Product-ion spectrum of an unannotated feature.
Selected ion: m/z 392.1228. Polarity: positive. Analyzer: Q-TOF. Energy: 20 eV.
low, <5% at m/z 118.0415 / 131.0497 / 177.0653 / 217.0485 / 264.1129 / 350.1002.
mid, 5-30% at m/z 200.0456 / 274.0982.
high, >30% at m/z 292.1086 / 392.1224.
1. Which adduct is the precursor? [M+H]+
2. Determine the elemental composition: C19H16F3N3O3
3. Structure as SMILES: Cc1cc(-c2nnco2)ccc1NC(=O)c1ccc(COCC(F)(F)F)cc1
4. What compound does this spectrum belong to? N-[2-methyl-4-(1,3,4-oxadiazol-2-yl)phenyl]-4-[(2,2,2-trifluoroethoxy)methyl]benzamide
